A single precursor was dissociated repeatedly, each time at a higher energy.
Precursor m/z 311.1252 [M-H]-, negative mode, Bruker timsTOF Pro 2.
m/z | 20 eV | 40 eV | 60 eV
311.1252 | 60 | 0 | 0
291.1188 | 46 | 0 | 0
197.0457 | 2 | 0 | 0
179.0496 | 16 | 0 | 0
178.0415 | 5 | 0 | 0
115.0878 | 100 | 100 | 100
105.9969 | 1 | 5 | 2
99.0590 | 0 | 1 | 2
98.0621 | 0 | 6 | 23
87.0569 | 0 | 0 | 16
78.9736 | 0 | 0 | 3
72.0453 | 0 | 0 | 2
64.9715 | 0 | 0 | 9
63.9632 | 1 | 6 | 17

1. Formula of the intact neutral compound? C12H22F2N2O3S
2. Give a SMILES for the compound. CCNC(=O)C(C)NS(=O)(=O)CC1CCCCC1(F)F
